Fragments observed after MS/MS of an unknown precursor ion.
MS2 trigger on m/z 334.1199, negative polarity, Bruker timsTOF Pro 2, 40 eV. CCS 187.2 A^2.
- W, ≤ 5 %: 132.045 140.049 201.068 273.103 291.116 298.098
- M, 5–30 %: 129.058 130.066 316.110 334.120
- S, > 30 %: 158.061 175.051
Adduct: [M-H]-
Precursor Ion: C19H16N3O3-
Neutral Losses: H2O (water) to 316.110
Formula: C19H17N3O3
Groups: amide, benzene ring, pyridine, furan
Smiles: Cc1nc(-c2ccco2)ccc1C(=O)Nc1cccc(C(N)=O)c1C
